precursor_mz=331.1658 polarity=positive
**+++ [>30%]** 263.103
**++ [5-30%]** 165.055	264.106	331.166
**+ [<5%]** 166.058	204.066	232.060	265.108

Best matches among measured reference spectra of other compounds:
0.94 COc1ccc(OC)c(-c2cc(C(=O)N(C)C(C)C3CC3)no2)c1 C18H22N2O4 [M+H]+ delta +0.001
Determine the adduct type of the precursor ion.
[M+H]+
Neutral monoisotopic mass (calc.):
330.1580
Chemical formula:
C18H22N2O4
What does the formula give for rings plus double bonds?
9
Detected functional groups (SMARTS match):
amide; methoxy; benzene ring
Inferred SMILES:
COc1ccc(OC)c(-c2cc(C(=O)N(C)C3CCCC3)no2)c1
Which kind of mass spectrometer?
Bruker timsTOF Pro 2
Which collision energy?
20 eV
Collision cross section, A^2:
181.1
